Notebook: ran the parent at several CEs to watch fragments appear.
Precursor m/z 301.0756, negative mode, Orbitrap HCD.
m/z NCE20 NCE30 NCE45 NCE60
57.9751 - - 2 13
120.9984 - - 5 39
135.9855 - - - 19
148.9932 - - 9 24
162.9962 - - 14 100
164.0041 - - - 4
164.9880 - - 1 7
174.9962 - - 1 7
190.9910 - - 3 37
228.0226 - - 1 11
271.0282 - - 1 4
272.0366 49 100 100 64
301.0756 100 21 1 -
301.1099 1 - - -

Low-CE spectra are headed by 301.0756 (C14H13N4O2S-); high-CE spectra are headed by 162.9962 (C7H3N2OS-).
What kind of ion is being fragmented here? [M-H]-. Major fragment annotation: 272.0366 C12H8N4O2S-; 228.0226 C11H6N3OS-; 190.9910 C8H3N2O2S-; 162.9962 C7H3N2OS-; 120.9984 C6H3NS-. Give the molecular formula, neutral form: C14H14N4O2S. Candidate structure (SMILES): CCOc1ccc2nc(NC(=O)c3ccnn3C)sc2c1.
